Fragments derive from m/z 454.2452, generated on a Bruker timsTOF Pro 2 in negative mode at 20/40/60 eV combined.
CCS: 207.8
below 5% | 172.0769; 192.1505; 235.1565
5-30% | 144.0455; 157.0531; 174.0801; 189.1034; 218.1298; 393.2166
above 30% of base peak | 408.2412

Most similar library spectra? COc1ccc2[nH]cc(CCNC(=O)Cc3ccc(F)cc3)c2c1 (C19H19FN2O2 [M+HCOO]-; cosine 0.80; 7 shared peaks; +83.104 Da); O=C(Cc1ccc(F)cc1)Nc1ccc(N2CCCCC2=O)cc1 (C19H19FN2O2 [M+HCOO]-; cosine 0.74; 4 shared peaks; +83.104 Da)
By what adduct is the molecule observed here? [M+HCOO]-
Calculate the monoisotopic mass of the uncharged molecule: 409.2478
Possible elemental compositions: C23H31N5O2 (-1.9 ppm), C21H30F3N5 (+4.1 ppm), C17H37Cl2N7 (-4.3 ppm), C15H32FN7O5 (+5.1 ppm); 35 CHNOPSFCl formulas within 10 ppm
Which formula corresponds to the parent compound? C23H31N5O2
Which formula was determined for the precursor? C24H32N5O4-
MS2 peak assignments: 408.2412 C23H30N5O2-; 218.1298 C12H16N3O-; 189.1034 C11H13N2O-; 144.0455 C9H6NO-
Suggested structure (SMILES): COc1ccc2[nH]cc(CCNC(=O)N3CCCCCC3c3c(C)n[nH]c3C)c2c1
Name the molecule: 2-(3,5-dimethyl-1H-pyrazol-4-yl)-N-[2-(5-methoxy-1H-indol-3-yl)ethyl]azepane-1-carboxamide
